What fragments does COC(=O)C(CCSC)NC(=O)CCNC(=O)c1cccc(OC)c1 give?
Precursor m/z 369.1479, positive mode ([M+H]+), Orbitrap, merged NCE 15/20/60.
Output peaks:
135.0436 = 100 <C8H7O2+>
206.0810 = 98 <C11H12NO3+>
164.0736 = 23 <C6H14NO2S+>
125.0592 = 12
369.1477 = 8 <C17H25N2O5S+>
121.0645 = 5
104.0525 = 4 <C4H10NS+>
107.0487 = 4 <C7H7O+>
61.0103 = 4 <C2H5S+>
337.1216 = 3 <C16H21N2O4S+>
56.0492 = 3 <C3H6N+>
95.0487 = 3 <C6H7O+>
147.0471 = 3 <C6H11O2S+>
